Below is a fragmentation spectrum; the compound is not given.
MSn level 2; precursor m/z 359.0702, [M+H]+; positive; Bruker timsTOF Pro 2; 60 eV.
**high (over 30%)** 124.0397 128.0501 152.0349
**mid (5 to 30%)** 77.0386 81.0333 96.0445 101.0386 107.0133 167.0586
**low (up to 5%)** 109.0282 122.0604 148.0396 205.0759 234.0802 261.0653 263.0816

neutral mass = 358.0623
diagnostic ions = 77.0386 = phenyl
formula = C17H14N2O5S
rdbe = 12
smiles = c1ccc(S(=O)(=O)Nc2cc(C(=O)O)ccc2OC)c2ncccc12
